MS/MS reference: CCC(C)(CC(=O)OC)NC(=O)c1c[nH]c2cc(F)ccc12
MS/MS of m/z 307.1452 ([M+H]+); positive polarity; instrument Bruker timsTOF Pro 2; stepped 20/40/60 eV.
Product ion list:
69.070:94 97.065:82 107.030:168 129.092:255 134.041:369 136.056:74 146.118:773 162.036:999
Ion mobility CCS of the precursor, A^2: 169.4
